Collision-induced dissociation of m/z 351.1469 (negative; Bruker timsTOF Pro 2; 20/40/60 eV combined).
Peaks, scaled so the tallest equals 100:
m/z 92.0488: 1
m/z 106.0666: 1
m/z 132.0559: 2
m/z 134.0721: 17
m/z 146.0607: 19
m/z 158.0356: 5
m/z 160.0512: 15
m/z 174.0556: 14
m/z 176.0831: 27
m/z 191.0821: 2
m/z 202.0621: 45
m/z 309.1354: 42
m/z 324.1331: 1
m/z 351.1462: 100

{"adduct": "[M-H]-", "neutral_mass": "352.1535", "precursor_ion": "C19H19N4O3-", "fragments": "309.1354 C17H17N4O2-; 202.0621 C10H8N3O2-; 176.0831 C9H10N3O-; 146.0607 C9H8NO-; 134.0721 C7H8N3-", "neutral_losses": "C2H2O (ketene) to 309.1354", "formula": "C19H20N4O3", "rdbe": "12", "groups": "amide; benzene ring; furan; pyrazole", "smiles": "CC(=O)Nc1ccc(C)c(C(=O)Nc2[nH]nc(-c3ccc(C)o3)c2C)c1"}
